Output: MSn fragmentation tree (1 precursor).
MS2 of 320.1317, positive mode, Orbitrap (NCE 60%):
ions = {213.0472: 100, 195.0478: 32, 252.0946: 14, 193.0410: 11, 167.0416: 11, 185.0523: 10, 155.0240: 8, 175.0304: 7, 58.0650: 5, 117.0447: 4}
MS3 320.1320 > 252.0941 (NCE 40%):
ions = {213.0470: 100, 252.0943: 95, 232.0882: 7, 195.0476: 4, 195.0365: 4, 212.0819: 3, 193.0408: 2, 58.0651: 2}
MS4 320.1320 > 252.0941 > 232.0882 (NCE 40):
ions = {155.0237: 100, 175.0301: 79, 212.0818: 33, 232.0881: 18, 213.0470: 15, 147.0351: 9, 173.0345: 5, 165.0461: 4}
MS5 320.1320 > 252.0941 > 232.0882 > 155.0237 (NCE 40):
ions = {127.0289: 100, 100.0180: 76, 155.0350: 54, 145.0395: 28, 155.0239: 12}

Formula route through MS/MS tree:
C15H16F2N5O+ -(C3H4N2)-> C12H12F2N3O+ -(FH)-> C12H11FN3O+ -(C3H8FN)-> C9H3N2O+
1. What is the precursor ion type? [M+H]+
2. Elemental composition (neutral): C15H15F2N5O
3. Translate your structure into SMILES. CN(CCn1cccn1)C(=O)c1cccc2[nH]c(C(F)F)nc12
